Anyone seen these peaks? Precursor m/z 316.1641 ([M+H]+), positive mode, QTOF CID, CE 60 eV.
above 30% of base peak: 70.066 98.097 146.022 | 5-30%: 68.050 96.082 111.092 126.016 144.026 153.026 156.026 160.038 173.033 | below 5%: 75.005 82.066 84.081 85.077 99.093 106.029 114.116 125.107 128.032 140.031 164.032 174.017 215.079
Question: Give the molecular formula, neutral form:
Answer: C15H20F3N3O
Question: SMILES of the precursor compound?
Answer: C(F)(F)(F)c1cccc(C(=O)N(CC)C2CCN(CC)C2)n1
